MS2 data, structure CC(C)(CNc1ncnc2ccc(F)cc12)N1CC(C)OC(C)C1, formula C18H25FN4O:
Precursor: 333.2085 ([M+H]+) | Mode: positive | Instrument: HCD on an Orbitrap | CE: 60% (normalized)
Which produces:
53.0384 4 C4H5+
55.0540 100 C4H7+
56.0493 4 C3H6N+
72.0805 10 C4H10N+
98.0961 8 C6H12N+
114.0910 5 C6H12NO+
116.1067 3 C6H14NO+
147.0350 8 C8H4FN2+
149.0507 3 C8H6FN2+
156.1381 5 C9H18NO+
163.0665 8
164.0616 30 C8H7FN3+
170.1538 7 C10H20NO+
176.0618 10 C9H7FN3+
177.0822 19
218.1088 66 C12H13FN3+
